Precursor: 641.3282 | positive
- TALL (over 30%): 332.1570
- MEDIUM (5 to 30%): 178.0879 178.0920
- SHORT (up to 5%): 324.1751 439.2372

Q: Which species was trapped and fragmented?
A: [2M+Na]+
Q: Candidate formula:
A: C15H23N3O4
Q: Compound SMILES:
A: CC(C)c1cc(C(=O)N(CCC(=O)O)CC2CCCO2)n[nH]1
Q: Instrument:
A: Bruker timsTOF Pro 2
Q: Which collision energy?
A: 40 eV
Q: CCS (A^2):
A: 241.3
